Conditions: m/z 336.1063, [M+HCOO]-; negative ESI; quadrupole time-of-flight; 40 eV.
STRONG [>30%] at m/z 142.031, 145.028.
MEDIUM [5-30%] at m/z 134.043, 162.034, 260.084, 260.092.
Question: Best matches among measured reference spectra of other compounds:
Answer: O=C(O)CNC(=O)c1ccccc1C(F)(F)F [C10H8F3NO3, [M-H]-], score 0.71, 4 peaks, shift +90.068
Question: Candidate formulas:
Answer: C10H21Cl2F2N3 (+0.1 ppm), C11H13N7O3 (+0.4 ppm), C13H16F3NO3 (-0.4 ppm), C9H15F2N7S (+1.1 ppm); 31 CHNOPSFCl formulas within 10 ppm
Question: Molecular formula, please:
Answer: C13H16F3NO3
Question: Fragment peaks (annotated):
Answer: 145.028 C7H4F3-
Question: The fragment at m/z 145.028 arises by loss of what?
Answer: C7H13NO5
Question: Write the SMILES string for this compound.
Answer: CC(C)(O)C(=O)NC(CO)c1ccccc1C(F)(F)F
